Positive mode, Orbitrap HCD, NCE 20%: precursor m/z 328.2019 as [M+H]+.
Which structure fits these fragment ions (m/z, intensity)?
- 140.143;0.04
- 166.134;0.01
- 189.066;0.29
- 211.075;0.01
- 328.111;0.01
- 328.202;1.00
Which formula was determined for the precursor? C19H26N3O2+
Fragment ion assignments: 189.066 C10H9N2O2+; 140.143 C9H18N+
Note: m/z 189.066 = C10H9N2O2+
Suggest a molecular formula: C19H25N3O2
In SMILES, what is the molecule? O=c1c2ccccc2nc(N2CCC3CCCCC3C2)n1CCO
